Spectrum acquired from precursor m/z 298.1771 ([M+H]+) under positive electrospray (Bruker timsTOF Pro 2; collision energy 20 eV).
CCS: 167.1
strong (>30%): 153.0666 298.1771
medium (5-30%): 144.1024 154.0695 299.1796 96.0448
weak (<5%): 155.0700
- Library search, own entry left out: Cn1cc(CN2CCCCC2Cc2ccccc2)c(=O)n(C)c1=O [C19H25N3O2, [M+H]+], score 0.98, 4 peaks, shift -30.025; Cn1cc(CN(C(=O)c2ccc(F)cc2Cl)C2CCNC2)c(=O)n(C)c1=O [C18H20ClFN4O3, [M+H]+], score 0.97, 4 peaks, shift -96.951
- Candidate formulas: C14H23N3O4 (+3.3 ppm), C9H24ClN7O2 (+6.1 ppm), C8H24N7O3P (+6.7 ppm), C14H24ClN5 (-7.4 ppm), C15H24FN3S (+7.8 ppm); 19 CHNOPSFCl formulas within 10 ppm
- Composition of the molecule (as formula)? C14H23N3O4
- What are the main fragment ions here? 153.0666 C7H9N2O2+, 144.1024 C7H14NO2+, 96.0448 C5H6NO+
- What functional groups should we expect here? methoxy, tertiary amine, pyrrolidine, pyrimidine
- Connectivity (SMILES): COCC1CC(OC)CN1Cc1cn(C)c(=O)n(C)c1=O
